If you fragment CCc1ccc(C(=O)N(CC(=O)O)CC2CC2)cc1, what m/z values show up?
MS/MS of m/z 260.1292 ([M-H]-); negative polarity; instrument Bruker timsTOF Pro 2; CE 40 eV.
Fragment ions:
<Mz>170.098 105.071 159.069 214.122 129.071 144.082 155.075 146.099</Mz>
<int>100 51 39 16 14 11 11 10</int>
<assignment>"C12H12N-" "C8H9-" "C10H9NO-" "" "" "C10H10N-" "C11H9N-" "C10H12N-"</assignment>
